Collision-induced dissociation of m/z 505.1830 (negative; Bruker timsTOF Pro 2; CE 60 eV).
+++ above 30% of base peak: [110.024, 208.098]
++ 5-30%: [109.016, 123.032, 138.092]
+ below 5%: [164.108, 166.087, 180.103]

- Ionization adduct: [2M-H]-
- Neutral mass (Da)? 253.0950
- Precursor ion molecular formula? C24H29N2O10-
- For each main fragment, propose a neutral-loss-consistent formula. 208.098 C11H14NO3-; 138.092 C8H12NO-; 110.024 C5H4NO2-
- What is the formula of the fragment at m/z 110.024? C5H4NO2-
- Which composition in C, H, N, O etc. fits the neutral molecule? C12H15NO5
- Compute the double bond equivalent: 6
- Please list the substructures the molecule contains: carboxylic acid; amide; furan
- Name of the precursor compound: 5-{[(oxan-3-yl)methyl]carbamoyl}furan-2-carboxylic acid
- What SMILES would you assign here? O=C(O)c1ccc(C(=O)NCC2CCCOC2)o1
